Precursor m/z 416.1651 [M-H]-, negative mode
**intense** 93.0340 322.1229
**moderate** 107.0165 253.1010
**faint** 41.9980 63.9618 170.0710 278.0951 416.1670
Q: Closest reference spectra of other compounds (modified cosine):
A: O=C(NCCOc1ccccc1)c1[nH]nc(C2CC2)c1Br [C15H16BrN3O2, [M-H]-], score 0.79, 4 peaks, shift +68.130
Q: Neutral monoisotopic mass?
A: 417.1722
Q: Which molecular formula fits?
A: C21H27N3O4S
Q: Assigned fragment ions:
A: 322.1229 C15H20N3O3S-, 253.1010 C12H17N2O2S-, 93.0340 C6H5O-, 63.9618 O2S-, 41.9980 CNO-
Q: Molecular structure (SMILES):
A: CCCS(=O)(=O)N1CCc2ccc(NC(=O)NCCOc3ccccc3)cc2C1
Q: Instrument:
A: Orbitrap ID-X
Q: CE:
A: merged NCE 15/20/60
